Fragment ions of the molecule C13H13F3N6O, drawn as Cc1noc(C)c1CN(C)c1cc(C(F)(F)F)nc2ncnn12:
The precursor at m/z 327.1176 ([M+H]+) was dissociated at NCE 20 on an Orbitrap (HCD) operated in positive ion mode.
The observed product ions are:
{"x": [218.065,110.060,68.049,327.118],
 "rel_int": [100,37,6,5],
 "label": ["C7H7F3N5+","C6H8NO+","C4H6N+","C13H14F3N6O+"]}
